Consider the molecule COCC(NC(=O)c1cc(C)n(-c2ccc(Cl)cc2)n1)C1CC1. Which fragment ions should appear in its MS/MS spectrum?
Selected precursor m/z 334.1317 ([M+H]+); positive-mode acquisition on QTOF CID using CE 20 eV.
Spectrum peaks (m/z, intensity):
99.082 5
218.049 2
219.033 100
236.059 61
237.058 8
302.106 14
334.133 22
